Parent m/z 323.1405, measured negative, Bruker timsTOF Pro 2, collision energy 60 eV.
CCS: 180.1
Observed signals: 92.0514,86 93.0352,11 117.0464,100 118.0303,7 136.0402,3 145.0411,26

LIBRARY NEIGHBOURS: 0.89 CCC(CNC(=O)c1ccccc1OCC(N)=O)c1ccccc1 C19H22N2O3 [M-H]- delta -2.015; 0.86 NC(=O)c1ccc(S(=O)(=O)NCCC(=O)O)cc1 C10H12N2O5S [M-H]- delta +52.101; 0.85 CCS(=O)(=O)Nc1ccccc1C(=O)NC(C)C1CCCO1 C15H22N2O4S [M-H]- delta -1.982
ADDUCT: [M-H]-
FORMULA: C19H20N2O3
FRAGMENTS: 145.0411 C8H5N2O-, 136.0402 C7H6NO2-, 118.0303 C7H4NO-, 93.0352 C6H5O-, 92.0514 C6H6N-
NAME: 2-(carbamoylmethoxy)-N-(1,2,3,4-tetrahydronaphthalen-2-yl)benzamide
SMILES: NC(=O)COc1ccccc1C(=O)NC1CCc2ccccc2C1
